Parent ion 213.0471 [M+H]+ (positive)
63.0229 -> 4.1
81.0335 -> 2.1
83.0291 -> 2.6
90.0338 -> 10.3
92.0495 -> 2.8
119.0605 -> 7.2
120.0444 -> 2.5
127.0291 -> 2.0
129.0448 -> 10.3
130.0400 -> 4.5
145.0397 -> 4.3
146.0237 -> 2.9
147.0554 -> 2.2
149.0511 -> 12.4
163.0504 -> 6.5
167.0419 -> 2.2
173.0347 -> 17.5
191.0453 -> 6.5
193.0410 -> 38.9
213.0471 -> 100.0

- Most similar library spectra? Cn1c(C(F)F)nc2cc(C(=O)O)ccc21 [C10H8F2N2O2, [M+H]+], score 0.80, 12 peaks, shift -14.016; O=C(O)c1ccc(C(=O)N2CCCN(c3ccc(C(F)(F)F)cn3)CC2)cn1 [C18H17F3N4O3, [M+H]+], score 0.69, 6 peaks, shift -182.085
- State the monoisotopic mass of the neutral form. 212.0397
- Molecular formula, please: C9H6F2N2O2
- Which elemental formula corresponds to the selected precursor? C9H7F2N2O2+
- Which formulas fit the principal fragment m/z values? 193.0410 C9H6FN2O2+; 173.0347 C9H5N2O2+; 149.0511 C8H6FN2+
- Compound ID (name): 2-(difluoromethyl)-1H-1,3-benzodiazole-5-carboxylic acid
- SMILES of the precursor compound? O=C(O)c1ccc2nc(C(F)F)[nH]c2c1
- Instrument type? Orbitrap ID-X, MSn scans merged into one pseudo-MS2
- Which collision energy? stepped or merged NCE 20/40/45/60
